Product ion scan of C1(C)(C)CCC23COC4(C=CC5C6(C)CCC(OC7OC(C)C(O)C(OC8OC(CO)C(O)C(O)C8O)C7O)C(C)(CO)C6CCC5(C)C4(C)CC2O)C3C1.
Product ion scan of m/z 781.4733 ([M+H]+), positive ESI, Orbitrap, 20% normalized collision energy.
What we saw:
[75.0440, 407],[85.0283, 335],[145.0499, 374],[253.1968, 232],[437.3442, 299],[455.3539, 1000].
